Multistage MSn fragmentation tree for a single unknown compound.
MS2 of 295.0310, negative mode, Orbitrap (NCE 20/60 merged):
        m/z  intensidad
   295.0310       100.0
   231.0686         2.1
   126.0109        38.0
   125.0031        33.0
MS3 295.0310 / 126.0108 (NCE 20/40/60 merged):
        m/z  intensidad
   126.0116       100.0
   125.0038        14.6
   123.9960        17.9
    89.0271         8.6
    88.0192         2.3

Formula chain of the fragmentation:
C13H12ClN2O2S-, minus C7H7NO2S gives C6H5ClN-
Question: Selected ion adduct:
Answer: [M-H]-
Question: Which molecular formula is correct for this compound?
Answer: C13H13ClN2O2S
Question: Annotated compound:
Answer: 3-Amino-N-(4-chloro-phenyl)-4-methyl-benzenesulfonamide
Question: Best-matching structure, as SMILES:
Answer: Cc1ccc(S(=O)(=O)Nc2ccc(Cl)cc2)cc1N
